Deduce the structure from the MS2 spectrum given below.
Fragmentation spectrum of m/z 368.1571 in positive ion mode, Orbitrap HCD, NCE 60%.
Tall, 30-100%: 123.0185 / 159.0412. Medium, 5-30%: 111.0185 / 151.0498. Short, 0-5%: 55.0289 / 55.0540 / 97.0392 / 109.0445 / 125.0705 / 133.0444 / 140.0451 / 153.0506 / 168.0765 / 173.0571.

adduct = [M+H]+
neutral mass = 367.1508
precursor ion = C18H21F3N3O2+
fragments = 168.0765 C7H10N3O2+; 159.0412 C8H6F3+; 151.0498 C7H7N2O2+; 123.0185 C5H3N2O2+; 111.0185 C4H3N2O2+
formula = C18H20F3N3O2
rdbe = 9
groups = amide, benzene ring, pyrazole, trifluoromethyl
smiles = CC(C)C(NC(=O)c1cnn2c1OCCC2)c1cccc(C(F)(F)F)c1
